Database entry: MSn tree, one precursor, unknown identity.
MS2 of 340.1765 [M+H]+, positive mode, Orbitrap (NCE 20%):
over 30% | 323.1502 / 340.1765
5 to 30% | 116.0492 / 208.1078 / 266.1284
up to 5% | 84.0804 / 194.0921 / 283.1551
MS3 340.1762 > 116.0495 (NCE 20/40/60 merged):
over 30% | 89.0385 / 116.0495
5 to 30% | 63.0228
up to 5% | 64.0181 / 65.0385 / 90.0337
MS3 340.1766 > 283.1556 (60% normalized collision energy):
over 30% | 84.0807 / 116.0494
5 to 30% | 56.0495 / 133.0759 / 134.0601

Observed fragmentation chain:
C18H22N5O2+ -(C10H16N4O2)-> C8H6N+
C18H22N5O2+ -(C2H3NO)-> C16H19N4O+
Question: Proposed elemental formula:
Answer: C18H21N5O2
Question: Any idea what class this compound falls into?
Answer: Benzene and substituted derivatives / Benzonitriles
Question: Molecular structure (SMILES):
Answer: Cn1c(=O)cc(N2CCCC(N)C2)n(Cc2ccccc2C#N)c1=O
Question: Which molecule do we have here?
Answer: Alogliptin
